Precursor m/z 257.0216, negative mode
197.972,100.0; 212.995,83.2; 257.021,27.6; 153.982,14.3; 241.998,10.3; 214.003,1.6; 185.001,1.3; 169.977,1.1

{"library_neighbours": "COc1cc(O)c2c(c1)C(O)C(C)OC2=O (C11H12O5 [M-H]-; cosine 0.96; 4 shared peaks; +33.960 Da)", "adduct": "[M-H]-", "formula": "C11H11ClO5", "fragments": "241.998 C10H7ClO5-; 212.995 C9H6ClO4-; 197.972 C8H3ClO4-; 153.982 C7H3ClO2-", "class": "2-benzopyrans", "smiles": "COc1cc2c(c(O)c1Cl)C(=O)OC(C)C2O", "name": "4-hydroxy-6-methoxy-7-chloromellein", "instrument": "Orbitrap ID-X", "collision_energy": "NCE 30"}
